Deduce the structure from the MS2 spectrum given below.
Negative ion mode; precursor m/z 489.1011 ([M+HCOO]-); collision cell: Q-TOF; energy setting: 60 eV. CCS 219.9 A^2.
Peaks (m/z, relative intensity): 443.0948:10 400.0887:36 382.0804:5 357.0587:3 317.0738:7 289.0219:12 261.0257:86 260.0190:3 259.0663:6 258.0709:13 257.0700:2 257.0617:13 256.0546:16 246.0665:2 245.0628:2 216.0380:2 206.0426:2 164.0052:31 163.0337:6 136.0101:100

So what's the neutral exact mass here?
444.1023
Determine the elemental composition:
C21H21ClN4O3S
Key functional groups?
amide; carbamate; benzene ring; piperidine; thiophene; pyrazole; aryl chloride
What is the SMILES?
Cc1nn(Cc2ccc(Cl)cc2)c2sc(C(=O)N3CCC4(CC3)COC(=O)N4)cc12
